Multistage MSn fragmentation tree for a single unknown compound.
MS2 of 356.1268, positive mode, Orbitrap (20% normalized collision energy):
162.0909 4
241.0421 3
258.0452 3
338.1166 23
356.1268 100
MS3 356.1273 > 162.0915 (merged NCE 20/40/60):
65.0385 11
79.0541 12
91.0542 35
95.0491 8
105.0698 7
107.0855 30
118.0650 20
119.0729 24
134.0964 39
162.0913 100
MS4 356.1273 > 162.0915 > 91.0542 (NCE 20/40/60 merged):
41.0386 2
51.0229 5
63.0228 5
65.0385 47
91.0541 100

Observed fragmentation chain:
C18H19ClN5O+ -(C8H7ClN4)-> C10H12NO+
Question: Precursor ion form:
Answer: [M+H]+
Question: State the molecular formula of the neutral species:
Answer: C18H18ClN5O
Question: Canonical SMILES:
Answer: Cc1nc(C(C)C)ccc1C(=O)Nc1ccn(-c2ncccc2Cl)n1
